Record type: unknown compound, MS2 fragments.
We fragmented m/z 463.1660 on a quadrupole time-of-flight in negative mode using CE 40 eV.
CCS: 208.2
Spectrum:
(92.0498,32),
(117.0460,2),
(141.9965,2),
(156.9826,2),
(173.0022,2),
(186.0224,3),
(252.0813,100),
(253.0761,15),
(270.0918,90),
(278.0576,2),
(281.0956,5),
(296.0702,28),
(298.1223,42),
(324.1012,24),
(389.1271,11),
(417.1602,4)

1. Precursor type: [M+HCOO]-
2. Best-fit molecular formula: C20H26N4O4S
3. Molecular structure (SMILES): CCOc1ccncc1S(=O)(=O)N1CCCCC1CNC(=O)Nc1ccccc1
